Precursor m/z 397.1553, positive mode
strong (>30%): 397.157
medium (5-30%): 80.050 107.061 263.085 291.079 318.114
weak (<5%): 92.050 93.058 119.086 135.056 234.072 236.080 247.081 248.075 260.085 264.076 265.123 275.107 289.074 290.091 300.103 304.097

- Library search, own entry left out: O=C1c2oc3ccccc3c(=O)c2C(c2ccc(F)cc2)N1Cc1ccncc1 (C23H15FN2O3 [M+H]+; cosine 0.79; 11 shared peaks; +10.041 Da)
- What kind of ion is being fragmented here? [M+H]+
- What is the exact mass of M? 396.1474
- What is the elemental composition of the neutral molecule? C25H20N2O3
- Structural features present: lactam; benzene ring; pyridine
- Enter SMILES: CCc1ccc(C2c3c(oc4ccccc4c3=O)C(=O)N2Cc2ccncc2)cc1
- Instrument: Bruker timsTOF Pro 2
- Energy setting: 20/40/60 eV combined
- CCS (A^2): 200.6
